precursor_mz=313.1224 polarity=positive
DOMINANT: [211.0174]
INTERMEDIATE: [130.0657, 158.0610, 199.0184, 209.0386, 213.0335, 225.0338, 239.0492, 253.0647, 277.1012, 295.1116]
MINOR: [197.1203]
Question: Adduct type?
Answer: [M+H]+
Question: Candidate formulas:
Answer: C14H20N2O4S (+2.4 ppm), C17H19F3S (-2.7 ppm), C17H16F4O (+4.5 ppm); 49 CHNOPSFCl formulas within 10 ppm
Question: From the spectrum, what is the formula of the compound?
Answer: C14H20N2O4S
Question: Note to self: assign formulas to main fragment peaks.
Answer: 295.1116 C14H19N2O3S+, 277.1012 C14H17N2O2S+, 253.0647 C11H13N2O3S+, 239.0492 C10H11N2O3S+, 225.0338 C9H9N2O3S+, 213.0335 C8H9N2O3S+, 211.0174 C8H7N2O3S+, 199.0184 C7H7N2O3S+
Question: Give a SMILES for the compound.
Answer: NS(=O)(=O)c1ccc(N2CCCCCCC2)c(C(=O)O)c1
Question: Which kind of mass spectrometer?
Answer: Bruker timsTOF Pro 2
Question: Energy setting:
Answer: 40 eV
Question: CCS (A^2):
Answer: 173.5
